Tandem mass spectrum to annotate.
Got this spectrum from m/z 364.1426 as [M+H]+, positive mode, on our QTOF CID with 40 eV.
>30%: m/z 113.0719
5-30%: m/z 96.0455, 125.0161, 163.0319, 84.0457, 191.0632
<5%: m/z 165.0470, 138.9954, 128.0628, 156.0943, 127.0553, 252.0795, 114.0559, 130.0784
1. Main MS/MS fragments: 163.0319 C10H8Cl+; 125.0161 C7H6Cl+; 113.0719 C5H9N2O+; 96.0455 C5H6NO+; 84.0457 C4H6NO+
2. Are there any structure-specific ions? 125.0161 = chlorobenzyl
3. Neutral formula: C18H22ClN3O3
4. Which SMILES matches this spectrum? Cc1cc(CNC(=O)NCC2(c3ccc(Cl)cc3)CCOCC2)no1
